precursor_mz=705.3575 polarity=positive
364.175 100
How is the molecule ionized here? [2M+Na]+. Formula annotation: C18H23N5O2. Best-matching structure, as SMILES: O=C(N1CCCCC1)N1CCN(c2cc(=O)n3ccccc3n2)CC1. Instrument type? Bruker timsTOF Pro 2. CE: 40 eV. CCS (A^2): 253.9.
